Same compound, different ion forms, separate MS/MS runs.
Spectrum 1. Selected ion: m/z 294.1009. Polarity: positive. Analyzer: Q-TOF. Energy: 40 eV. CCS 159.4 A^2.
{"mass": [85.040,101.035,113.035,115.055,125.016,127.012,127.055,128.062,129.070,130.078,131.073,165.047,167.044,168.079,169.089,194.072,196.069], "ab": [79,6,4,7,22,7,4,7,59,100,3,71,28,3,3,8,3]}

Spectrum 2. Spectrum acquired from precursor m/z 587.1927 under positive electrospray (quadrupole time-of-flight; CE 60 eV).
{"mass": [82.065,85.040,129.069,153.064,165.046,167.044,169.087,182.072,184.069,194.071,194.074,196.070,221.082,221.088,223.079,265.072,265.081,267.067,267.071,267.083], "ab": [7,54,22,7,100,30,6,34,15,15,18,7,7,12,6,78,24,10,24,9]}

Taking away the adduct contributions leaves 293.0936 from 294.1009 as [M+H]+; 293.0927 from 587.1927 as [2M+H]+.
- What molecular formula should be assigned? C14H16ClN3O2
- Note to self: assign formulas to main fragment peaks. from the [M+H]+ precursor, 165.047 C10H10Cl+, 130.078 C10H10+, 129.070 C10H9+, 125.016 C7H6Cl+, 85.040 C3H5N2O+
- Top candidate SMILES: O=C1NCC(C(=O)N2CCCC2c2cccc(Cl)c2)N1
